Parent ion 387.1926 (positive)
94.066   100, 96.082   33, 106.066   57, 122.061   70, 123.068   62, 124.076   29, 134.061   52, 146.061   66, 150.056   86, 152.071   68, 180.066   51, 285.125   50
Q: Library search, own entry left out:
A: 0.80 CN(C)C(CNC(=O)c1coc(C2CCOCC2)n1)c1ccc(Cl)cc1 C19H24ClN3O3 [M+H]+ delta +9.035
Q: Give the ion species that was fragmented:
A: [M+H]+
Q: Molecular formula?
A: C21H26N2O5
Q: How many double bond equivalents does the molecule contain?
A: 10
Q: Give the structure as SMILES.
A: Cc1cc(NC(=O)c2coc(C3CCOCC3)n2)ccc1OC1CCOCC1
Q: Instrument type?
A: Bruker timsTOF Pro 2
Q: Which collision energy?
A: 60 eV
Q: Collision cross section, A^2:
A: 208.0
